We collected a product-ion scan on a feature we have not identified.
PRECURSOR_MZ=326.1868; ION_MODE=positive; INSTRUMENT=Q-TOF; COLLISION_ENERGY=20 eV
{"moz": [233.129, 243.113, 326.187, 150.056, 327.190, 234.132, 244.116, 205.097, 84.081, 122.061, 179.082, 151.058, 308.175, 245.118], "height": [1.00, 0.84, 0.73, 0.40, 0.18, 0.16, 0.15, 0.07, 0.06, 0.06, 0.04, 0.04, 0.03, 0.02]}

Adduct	[M+H]+
Fragments	233.129 C13H17N2O2+; 205.097 C11H13N2O2+; 150.056 C8H8NO2+
Formula	C19H23N3O2
Rdbe	10
Smiles	c1ccc(NC2CCN(C(=O)c3ncccc3OCC)CC2)cc1
Name	1-(3-ethoxypyridine-2-carbonyl)-N-phenylpiperidin-4-amine
